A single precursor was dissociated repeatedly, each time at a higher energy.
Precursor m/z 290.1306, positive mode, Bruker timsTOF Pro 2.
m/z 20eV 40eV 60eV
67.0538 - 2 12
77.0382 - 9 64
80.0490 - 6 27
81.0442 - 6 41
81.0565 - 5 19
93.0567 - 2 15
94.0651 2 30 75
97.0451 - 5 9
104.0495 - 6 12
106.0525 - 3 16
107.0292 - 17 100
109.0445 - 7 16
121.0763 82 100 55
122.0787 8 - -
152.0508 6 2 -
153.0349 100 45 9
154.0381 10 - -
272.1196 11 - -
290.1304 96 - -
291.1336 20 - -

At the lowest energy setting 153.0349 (C8H6FO2+) is the base peak; at the highest, 107.0292 (C7H4F+) is.
{"adduct": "[M+H]+", "fragments": "272.1196 C15H15FN3O+; 153.0349 C8H6FO2+; 121.0763 C7H9N2+; 109.0445 C7H6F+; 107.0292 C7H4F+; 106.0525 C6H6N2+; 104.0495 C7H6N+; 94.0651 C6H8N+", "formula": "C15H16FN3O2", "smiles": "O=C(NC1CCc2[nH]ncc2C1)c1ccc(CO)c(F)c1", "name": "3-fluoro-4-(hydroxymethyl)-N-(4,5,6,7-tetrahydro-1H-indazol-5-yl)benzamide"}
